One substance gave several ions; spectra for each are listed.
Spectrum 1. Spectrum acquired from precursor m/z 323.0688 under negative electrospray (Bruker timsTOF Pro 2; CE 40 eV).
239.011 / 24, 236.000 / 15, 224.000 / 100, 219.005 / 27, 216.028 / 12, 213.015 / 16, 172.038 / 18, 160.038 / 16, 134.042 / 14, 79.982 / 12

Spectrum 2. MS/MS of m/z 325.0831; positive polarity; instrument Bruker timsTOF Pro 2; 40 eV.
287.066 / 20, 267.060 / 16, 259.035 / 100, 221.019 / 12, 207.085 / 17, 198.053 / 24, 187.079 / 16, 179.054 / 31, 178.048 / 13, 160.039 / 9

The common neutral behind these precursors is 324.0761 from 323.0688 as [M-H]-; 324.0758 from 325.0831 as [M+H]+.
{"formula": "C12H15F3N2O3S", "fragments": "from the [M+H]+ precursor, 287.066 C12H13F2N2O2S+, 267.060 C12H12FN2O2S+, 259.035 C10H9F2N2O2S+, 221.019 C7H7F2N2O2S+, 198.053 C10H7F3N+", "smiles": "NS(=O)(=O)c1ccc(NCC2(O)CCC2)c(C(F)(F)F)c1"}
